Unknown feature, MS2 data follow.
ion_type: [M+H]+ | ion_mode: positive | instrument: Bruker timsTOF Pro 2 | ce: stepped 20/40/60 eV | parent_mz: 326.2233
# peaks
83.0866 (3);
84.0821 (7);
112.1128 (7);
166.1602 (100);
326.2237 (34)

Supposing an [M+H]+ ion, M works out to 326.2233 - 1.0073 = 325.2160 Da.
formula_candidates=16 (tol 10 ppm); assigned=C20H27N3O; error=+1.9 ppm; rdbe=9
How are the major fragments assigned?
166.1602 C11H20N+, loss of C9H8N2O
112.1128 C7H14N+, loss of C13H14N2O
84.0821 C5H10N+, loss of C15H18N2O
Substructures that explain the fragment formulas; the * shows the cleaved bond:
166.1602 *CN(CC1CC1)C1CCCCC1
84.0821 *CN(*)CC1CC1
The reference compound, C(c1nc2ccccc2c(=O)n1C)N(CC1CC1)C1CCCCC1, has the formula C20H27N3O.
Be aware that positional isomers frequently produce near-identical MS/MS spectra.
